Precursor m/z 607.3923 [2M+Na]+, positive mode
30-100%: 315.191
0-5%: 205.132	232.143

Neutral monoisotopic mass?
292.2012
State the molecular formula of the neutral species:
C14H24N6O
What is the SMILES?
CC1CCCC(C)C1NC(=O)NCc1nnnn1C1CC1
Instrument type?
Bruker timsTOF Pro 2
Which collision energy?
stepped 20/40/60 eV
CCS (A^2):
249.7
